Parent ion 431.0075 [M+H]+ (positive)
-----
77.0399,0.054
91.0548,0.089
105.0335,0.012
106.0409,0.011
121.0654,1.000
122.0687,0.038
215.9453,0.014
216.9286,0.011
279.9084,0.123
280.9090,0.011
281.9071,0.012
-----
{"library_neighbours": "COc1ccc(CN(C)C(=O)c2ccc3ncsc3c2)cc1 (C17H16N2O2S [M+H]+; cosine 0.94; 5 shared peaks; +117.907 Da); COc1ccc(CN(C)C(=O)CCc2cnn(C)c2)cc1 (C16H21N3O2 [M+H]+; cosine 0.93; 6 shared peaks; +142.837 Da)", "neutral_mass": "429.9998", "formula": "C16H16BrFN2O4S", "fragments": "279.9084 C7H4BrFNO3S+; 91.0548 C7H7+", "groups": "amide, methoxy, sulfonamide, benzene ring, aryl fluoride, aryl bromide", "smiles": "COc1cccc(CN(C)C(=O)c2cc(F)cc(S(N)(=O)=O)c2Br)c1", "instrument": "Bruker timsTOF Pro 2", "collision_energy": "40 eV", "ccs": "187.0"}
